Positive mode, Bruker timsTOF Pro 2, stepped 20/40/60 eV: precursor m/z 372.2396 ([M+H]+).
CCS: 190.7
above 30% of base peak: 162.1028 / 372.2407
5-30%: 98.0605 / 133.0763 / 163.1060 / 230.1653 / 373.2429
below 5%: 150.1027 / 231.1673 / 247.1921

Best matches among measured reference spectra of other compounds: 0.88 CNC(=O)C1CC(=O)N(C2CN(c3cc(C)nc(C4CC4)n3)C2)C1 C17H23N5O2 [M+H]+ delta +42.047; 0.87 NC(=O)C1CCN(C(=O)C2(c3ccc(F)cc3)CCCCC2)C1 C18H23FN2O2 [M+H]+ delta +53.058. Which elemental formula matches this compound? C20H29N5O2. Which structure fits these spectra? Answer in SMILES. Cc1cc(N2CCC(C)(NC(=O)CN3CCCC3=O)CC2)nc(C2CC2)n1.
